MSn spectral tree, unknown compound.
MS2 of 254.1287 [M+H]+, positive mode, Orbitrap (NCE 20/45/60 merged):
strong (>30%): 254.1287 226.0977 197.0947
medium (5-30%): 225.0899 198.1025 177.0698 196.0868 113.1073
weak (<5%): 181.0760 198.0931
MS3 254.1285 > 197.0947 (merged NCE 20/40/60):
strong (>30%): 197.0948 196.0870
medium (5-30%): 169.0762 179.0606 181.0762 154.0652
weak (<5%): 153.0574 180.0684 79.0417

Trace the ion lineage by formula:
C15H16N3O+ -(C3H5O)-> C12H11N3+
- Anyone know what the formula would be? C15H15N3O
- Can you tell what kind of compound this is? Benzoquinolines
- SMILES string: CCOc1ccc2nc3cc(N)ccc3c(N)c2c1
- What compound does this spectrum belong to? Ethacridine
